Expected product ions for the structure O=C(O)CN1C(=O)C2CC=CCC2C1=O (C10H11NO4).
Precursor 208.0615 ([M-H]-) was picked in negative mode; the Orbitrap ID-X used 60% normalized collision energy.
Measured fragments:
```text
mz[84.0086]=100 C3H2NO2-
mz[41.9981]=88 CNO-
mz[146.0605]=11 C9H8NO-
mz[96.0087]=11 C4H2NO2-
mz[150.0553]=6 C8H8NO2-
mz[82.0293]=5 C4H4NO-
mz[144.0449]=5 C9H6NO-
mz[107.0498]=4 C7H7O-
mz[110.0244]=4 C5H4NO2-
mz[134.0606]=3 C8H8NO-
mz[103.0547]=3
mz[164.0709]=2 C9H10NO2-
mz[65.0392]=2 C5H5-
```
